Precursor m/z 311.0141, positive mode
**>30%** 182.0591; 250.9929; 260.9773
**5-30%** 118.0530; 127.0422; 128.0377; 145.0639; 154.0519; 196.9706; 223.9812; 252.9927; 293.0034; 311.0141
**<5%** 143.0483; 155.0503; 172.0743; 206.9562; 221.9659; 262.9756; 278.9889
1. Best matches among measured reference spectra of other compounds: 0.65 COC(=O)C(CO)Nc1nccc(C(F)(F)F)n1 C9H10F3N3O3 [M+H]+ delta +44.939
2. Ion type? [M+H]+
3. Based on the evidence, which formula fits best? C11H11BrN4O2
4. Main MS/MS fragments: 293.0034 C11H10BrN4O+; 260.9773 C10H6BrN4+; 250.9929 C9H8BrN4+; 223.9812 C8H7BrN3+; 206.9562 C8H4BrN2+; 182.0591 C10H6N4+; 128.0377 C8H4N2+
5. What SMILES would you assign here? COCC(=O)Nc1cc(Br)ccc1-n1cncn1
6. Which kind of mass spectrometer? Bruker timsTOF Pro 2
7. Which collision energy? stepped 20/40/60 eV
8. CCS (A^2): 162.7
